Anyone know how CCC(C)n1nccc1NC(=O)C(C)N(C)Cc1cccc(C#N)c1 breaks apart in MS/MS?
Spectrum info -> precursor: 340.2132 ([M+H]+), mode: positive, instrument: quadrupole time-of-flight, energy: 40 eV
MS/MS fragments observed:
mz = [84.0557, 89.0386, 110.0715, 116.0498, 140.1187, 173.1080];
relInt = [111, 24, 26, 1000, 29, 841];
ann = ["C3H6N3+", "C7H5+", "C5H8N3+", "C8H6N+", "C7H14N3+", "C11H13N2+"]
CCS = 178.4
